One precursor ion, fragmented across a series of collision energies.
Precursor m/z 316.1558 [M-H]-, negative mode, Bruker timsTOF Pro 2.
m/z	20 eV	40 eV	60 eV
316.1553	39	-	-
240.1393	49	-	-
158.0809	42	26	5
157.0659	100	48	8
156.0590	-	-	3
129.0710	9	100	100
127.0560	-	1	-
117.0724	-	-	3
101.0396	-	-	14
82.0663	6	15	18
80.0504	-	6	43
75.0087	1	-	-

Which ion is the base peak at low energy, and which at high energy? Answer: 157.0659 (C11H9O-) and 129.0710 (C10H9-), respectively.
Fragments: 240.1393 C16H18NO-; 158.0809 C7H12NO3-; 157.0659 C11H9O-; 129.0710 C10H9-; 101.0396 C8H5-; 82.0663 C5H8N-; 80.0504 C5H6N-
Formula: C18H23NO4
Smiles: COCC1(C(=O)O)CCCN1C(=O)CCC=Cc1ccccc1
Name: 2-(methoxymethyl)-1-(5-phenylpent-4-enoyl)pyrrolidine-2-carboxylic acid
